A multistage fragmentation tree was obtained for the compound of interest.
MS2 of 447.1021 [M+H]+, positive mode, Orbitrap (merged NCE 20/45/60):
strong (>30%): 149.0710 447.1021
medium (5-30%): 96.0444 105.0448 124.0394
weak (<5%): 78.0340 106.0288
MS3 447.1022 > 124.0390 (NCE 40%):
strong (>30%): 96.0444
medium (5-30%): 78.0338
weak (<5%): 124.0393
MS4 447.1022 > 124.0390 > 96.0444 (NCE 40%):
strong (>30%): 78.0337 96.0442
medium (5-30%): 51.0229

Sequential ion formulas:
C20H24BrN4O3+ -(C14H18BrN3O)-> C6H6NO2+ -(CO)-> C5H6NO+
1. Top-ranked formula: C20H23BrN4O3
2. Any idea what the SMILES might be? O=C(NCCN1CCN(C(=O)COc2ccc(Br)cc2)CC1)c1ccccn1
